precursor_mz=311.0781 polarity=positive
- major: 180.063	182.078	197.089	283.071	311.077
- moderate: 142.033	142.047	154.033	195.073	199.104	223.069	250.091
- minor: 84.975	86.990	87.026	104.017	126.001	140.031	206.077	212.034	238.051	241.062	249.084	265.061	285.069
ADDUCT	[M+H]+
CANDIDATE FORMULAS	C13H12F2N4OS (+2.7 ppm), C7H14F4N4O3S (-4.7 ppm), C9H12F2N4O6 (-5.4 ppm), C10H18F4O2S2 (+7.7 ppm), C14H13F2N2O2P (+8.2 ppm); 64 CHNOPSFCl formulas within 10 ppm
FORMULA	C13H12F2N4OS
FRAGMENTS	197.089 C10H11F2N2+, 182.078 C10H10F2N+, 180.063 C10H8F2N+
RDBE	9
SMILES	O=C(NC1CCN(c2c(F)cccc2F)C1)c1csnn1
INSTRUMENT	Bruker timsTOF Pro 2
COLLISION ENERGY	20 eV
CCS	163.2
